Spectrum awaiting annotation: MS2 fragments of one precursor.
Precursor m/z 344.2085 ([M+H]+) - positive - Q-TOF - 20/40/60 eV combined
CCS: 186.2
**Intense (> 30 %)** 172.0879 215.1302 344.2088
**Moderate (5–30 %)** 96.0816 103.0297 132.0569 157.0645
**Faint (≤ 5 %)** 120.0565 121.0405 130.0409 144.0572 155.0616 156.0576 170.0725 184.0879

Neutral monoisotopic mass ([M+H]+): 344.2085 - 1.0073 = 343.2012 Da
28 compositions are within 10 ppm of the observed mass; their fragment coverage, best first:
C18H25N5O2 +1.2 ppm, 100%
C9H27FN9O2P +0.8 ppm, 81%
C18H30FNO2S +9.0 ppm, 46%
C16H30N3O3P -3.7 ppm, 45%
C17H30ClN3O2 -4.2 ppm, 44%
Fragment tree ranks C18H25N5O2 first (+1.2 ppm, RDBE 9).
Explaining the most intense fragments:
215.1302 C12H15N4+, loss of C6H11NO2
184.0879 C11H10N3+, loss of C7H16N2O2
172.0879 C10H10N3+, loss of C8H16N2O2
144.0572 C8H6N3+, loss of C10H20N2O2
132.0569 C7H6N3+, loss of C11H20N2O2
130.0409 C7H4N3+, loss of C11H22N2O2
103.0297 C6H3N2+, loss of C12H23N3O2
96.0816 C6H10N+, loss of C12H16N4O2
Annotation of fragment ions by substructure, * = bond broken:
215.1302 *CN1CCC(CNc2ccc(C#N)cn2)C1
184.0879 *CCC(C*)CNc1ccc(C#N)cn1
144.0572 *C(*)CNc1ccc(C#N)cn1
132.0569 *CNc1ccc(C#N)cn1
The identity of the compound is CC1CN(C(=O)CN2CCC(CNc3ccc(C#N)cn3)C2)CCO1, formula C18H25N5O2.
